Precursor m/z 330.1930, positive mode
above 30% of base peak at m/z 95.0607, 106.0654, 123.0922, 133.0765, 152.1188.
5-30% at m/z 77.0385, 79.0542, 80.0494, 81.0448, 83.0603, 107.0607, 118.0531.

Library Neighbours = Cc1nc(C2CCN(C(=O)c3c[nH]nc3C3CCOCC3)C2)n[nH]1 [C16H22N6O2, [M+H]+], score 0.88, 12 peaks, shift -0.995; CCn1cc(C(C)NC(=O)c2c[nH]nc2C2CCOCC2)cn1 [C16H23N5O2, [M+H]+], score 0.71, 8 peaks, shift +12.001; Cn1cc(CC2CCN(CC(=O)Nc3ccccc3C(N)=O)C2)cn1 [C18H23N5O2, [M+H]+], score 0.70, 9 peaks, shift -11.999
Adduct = [M+H]+
Neutral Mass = 329.1852
Candidate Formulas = C11H29Cl2N7 (-1.3 ppm), C17H23N5O2 (+1.7 ppm), C14H24FN5O3 (-1.8 ppm), C15H28N3O3P (-3.4 ppm), C13H29ClFN3O3 (-7.4 ppm); 26 CHNOPSFCl formulas within 10 ppm
Formula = C17H23N5O2
Precursor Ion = C17H24N5O2+
Smiles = O=C(c1c[nH]nc1C1CCOCC1)N1CCCC(c2ncc[nH]2)C1
Instrument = Bruker timsTOF Pro 2
Collision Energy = 60 eV
Ccs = 174.6
